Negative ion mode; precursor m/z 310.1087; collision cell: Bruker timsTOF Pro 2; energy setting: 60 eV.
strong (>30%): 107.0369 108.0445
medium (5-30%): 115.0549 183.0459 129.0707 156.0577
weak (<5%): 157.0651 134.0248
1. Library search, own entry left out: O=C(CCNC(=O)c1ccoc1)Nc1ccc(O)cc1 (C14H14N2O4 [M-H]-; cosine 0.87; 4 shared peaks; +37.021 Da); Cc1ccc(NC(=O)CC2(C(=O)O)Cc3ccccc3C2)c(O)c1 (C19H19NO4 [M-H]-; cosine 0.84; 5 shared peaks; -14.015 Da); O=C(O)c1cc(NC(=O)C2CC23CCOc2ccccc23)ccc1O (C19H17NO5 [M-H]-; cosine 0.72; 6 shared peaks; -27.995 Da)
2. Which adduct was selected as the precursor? [M-H]-
3. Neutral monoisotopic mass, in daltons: 311.1158
4. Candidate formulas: C18H17NO4 (+0.7 ppm), C13H17F4NO3 (+4.9 ppm), C13H26ClNOS2 (+5.0 ppm), C11H14FN7O3 (+5.7 ppm), C10H18FN3O7 (+10.0 ppm); 43 CHNOPSFCl formulas within 10 ppm
5. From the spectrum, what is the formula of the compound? C18H17NO4
6. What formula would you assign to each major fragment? 183.0459 C12H7O2-, 156.0577 C11H8O-, 129.0707 C10H9-, 115.0549 C9H7-, 108.0445 C6H6NO-
7. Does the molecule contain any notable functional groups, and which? carboxylic acid; amide; phenol; benzene ring
8. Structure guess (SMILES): O=C(CC1(C(=O)O)Cc2ccccc2C1)Nc1ccc(O)cc1
